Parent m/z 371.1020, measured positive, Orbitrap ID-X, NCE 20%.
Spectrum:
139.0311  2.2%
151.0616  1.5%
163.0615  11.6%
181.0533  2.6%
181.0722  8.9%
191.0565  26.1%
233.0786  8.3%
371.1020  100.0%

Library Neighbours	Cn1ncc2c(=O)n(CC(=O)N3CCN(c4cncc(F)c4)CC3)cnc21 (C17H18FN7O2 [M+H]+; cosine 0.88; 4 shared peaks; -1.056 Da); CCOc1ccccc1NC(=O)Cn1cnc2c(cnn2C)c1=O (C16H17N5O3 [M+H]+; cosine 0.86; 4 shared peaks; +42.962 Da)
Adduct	[M+H]+
Formula	C17H15ClN6O2
Fragments	233.0786 C9H9N6O2+, 163.0615 C7H7N4O+
Smiles	c1nc2ncn(Cc3nc(CCc4ccc(Cl)cc4)no3)c(=O)c2n1C
